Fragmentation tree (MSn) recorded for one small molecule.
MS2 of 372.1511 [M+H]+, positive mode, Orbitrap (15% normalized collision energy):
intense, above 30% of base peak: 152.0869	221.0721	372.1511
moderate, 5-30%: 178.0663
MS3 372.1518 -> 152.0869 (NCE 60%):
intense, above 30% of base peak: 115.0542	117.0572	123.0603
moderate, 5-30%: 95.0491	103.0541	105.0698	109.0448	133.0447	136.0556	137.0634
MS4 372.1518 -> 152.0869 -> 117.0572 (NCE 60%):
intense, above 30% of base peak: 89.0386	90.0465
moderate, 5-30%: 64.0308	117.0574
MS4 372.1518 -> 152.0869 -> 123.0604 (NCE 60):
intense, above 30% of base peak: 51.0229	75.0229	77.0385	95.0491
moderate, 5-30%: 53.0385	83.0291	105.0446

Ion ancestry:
C20H20F2N3O2+ -(C11H9FN2O2)-> C9H11FN+ -(CH4F)-> C8H7N+
C20H20F2N3O2+ -(C11H9FN2O2)-> C9H11FN+ -(CH3N)-> C8H8F+
What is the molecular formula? C20H19F2N3O2. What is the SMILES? O=C(NC1CCN(c2ccccc2F)C1=O)N1CCc2cc(F)ccc2C1.
